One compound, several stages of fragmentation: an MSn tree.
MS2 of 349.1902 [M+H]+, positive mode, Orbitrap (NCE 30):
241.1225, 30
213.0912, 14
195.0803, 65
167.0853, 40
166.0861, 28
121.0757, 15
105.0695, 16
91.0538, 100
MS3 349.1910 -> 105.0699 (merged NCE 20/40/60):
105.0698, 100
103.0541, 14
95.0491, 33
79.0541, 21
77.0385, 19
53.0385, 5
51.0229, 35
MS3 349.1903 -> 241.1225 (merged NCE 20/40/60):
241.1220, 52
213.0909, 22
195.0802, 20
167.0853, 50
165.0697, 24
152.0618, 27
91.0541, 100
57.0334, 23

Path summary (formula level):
C22H25N2O2+ -(C14H16N2O2)-> C8H9+
What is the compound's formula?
C22H24N2O2
Please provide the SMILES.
CCOC(=O)c1cnc2c(C)cc(C)cc2c1NCCc1ccccc1
Compound:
ethyl 6,8-dimethyl-4-[(2-phenylethyl)amino]quinoline-3-carboxylate
